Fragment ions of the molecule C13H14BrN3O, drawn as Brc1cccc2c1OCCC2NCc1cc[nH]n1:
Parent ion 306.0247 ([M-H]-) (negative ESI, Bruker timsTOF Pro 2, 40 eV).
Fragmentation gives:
(67.0298,4) / (78.9198,100) / (93.0364,2) / (96.0570,20) / (170.9452,28) / (197.9577,7) / (225.9889,45)
CCS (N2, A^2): 164.0
